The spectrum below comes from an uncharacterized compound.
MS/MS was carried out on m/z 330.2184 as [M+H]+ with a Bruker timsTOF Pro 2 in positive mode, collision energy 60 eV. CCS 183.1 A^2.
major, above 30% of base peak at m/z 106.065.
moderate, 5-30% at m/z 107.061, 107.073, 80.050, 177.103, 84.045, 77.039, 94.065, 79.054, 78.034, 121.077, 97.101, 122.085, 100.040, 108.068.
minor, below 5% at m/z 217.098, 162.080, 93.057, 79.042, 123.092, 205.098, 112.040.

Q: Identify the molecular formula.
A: C19H27N3O2
Q: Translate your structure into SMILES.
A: CC1CCC(N2CC(C(=O)NC(C)c3ccncc3)CC2=O)CC1
